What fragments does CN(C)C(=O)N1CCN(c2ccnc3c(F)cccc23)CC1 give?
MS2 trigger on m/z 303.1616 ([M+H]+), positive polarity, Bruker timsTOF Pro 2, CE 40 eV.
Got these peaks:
mz,intensity,formula
72.0453,598,C3H6NO+
141.1029,999,C7H13N2O+
148.0560,74,C9H7FN+
161.0640,359,
163.0684,56,C9H8FN2+
169.0765,96,C11H9N2+
174.0603,71,C10H7FN2+
175.0673,85,C10H8FN2+
189.0829,664,C11H10FN2+
230.1096,69,C13H13FN3+
258.1046,216,C14H13FN3O+
303.1624,145,C16H20FN4O+
CCS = 167.8
